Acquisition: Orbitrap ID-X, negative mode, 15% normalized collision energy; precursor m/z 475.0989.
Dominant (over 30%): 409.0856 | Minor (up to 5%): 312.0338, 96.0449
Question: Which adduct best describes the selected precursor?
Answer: [M+HCOO]-
Question: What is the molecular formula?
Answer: C21H17ClF2N4O2
Question: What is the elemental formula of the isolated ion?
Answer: C22H18ClF2N4O4-
Question: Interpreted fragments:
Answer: 409.0856 C21H15ClFN4O2-
Question: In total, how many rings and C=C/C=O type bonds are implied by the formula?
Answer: 14
Question: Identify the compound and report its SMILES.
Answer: C=CC(=O)N1CCN(c2ncnc3c(F)c(-c4c(O)cccc4F)c(Cl)cc23)CC1
